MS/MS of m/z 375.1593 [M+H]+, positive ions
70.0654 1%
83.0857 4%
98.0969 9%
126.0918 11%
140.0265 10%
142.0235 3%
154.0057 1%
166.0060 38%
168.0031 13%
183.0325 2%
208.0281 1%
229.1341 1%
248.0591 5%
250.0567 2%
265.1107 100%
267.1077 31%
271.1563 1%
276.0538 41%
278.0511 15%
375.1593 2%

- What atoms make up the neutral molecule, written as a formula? C19H23ClN4O2
- Proposed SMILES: CC1CCCCN1C(=O)c1ccc(NCc2noc(C3CC3)n2)cc1Cl
- MS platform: Bruker timsTOF Pro 2
- Collision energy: 40 eV
- CCS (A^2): 196.2
